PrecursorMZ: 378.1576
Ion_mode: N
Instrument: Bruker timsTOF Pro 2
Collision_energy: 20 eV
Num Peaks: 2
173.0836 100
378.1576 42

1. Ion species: [M-H]-
2. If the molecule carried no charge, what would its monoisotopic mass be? 379.1644
3. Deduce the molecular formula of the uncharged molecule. C20H21N5O3
4. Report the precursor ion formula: C20H20N5O3-
5. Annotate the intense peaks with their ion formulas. 173.0836 C9H9N4-
6. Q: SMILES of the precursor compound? Cc1ccnc(-n2nccc2NC(=O)NC(C)c2ccc3c(c2)OCCO3)c1
